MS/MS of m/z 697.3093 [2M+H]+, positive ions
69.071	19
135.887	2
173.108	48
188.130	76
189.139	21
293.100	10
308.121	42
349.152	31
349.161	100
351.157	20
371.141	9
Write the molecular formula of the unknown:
C18H24N2O3S
Annotate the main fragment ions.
189.139 C12H17N2+, 173.108 C11H13N2+, 69.071 C5H9+
Which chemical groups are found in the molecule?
amide; sulfone; aniline nitrogen; benzene ring
Structure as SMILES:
Cc1cccc2c1N(C1CC1)CCN2C(=O)C1CCCCS1(=O)=O
Instrument:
Bruker timsTOF Pro 2
Collision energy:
60 eV
Collision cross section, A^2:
254.6
